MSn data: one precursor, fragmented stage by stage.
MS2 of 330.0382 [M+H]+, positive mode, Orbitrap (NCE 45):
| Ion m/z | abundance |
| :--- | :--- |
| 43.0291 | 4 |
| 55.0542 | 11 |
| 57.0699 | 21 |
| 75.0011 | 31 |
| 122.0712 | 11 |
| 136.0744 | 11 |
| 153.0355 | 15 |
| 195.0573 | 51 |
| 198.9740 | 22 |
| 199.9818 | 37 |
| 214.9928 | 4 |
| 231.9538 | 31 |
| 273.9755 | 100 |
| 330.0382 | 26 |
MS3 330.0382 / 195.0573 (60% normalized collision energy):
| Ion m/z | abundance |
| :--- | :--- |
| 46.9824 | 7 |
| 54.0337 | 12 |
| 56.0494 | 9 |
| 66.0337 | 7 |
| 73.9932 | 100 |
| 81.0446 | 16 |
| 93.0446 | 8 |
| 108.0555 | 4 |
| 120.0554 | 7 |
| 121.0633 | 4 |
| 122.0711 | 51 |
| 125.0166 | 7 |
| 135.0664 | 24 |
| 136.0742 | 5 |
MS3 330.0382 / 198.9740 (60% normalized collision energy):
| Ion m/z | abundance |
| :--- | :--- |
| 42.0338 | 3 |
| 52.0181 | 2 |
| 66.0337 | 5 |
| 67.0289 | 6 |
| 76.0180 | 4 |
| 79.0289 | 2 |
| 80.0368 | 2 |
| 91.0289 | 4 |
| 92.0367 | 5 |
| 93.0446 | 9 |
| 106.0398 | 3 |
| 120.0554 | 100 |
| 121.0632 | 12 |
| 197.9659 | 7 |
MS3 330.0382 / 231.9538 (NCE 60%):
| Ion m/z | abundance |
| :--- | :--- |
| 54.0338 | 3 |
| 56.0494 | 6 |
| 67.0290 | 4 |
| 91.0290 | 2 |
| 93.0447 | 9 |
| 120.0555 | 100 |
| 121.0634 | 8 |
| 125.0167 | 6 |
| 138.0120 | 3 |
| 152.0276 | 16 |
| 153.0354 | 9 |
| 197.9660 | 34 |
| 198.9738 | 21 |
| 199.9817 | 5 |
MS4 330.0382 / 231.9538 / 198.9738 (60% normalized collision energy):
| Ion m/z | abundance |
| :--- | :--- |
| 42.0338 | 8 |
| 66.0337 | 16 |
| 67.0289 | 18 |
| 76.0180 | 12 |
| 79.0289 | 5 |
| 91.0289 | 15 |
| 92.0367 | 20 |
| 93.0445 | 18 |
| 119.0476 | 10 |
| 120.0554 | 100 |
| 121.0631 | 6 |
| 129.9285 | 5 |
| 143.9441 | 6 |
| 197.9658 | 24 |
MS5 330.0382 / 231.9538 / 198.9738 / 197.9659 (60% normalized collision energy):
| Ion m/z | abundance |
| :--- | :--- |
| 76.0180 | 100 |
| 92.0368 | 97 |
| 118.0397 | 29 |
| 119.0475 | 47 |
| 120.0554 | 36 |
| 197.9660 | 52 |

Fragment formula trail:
C11H17BrN5S+, minus C4H8Br gives C7H9N5S+
{"formula": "C11H16BrN5S", "name": "N-[5-(4-bromo-1,5-dimethyl-1H-pyrazol-3-yl)-1,3,4-thiadiazol-2-yl]-N-isobutylamine", "smiles": "Cc1c(Br)c(-c2nnc(NCC(C)C)s2)nn1C"}
